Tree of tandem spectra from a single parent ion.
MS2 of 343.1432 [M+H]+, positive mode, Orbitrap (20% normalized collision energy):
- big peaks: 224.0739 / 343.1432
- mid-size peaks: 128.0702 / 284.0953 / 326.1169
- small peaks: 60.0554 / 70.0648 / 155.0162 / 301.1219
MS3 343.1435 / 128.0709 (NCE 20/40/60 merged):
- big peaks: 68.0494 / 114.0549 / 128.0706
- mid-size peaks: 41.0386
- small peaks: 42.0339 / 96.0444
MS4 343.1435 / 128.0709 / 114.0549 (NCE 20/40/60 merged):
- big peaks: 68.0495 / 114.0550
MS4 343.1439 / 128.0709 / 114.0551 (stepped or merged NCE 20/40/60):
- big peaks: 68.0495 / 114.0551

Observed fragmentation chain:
C14H23N4O4S+, minus C8H13N3O2S gives C6H10NO2+, minus CH2 gives C5H8NO2+
C14H23N4O4S+, minus C8H13N3O2S gives C6H10NO2+, minus CH2 gives C5H8NO2+
1. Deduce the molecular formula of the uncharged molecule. C14H22N4O4S
2. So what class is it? Carboxylic acids and derivatives / Amino acids, peptides, and analogues
3. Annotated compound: Tame
4. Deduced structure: c1cc(S(=O)(=O)NC(CCCN=C(N)N)C(=O)OC)ccc1C
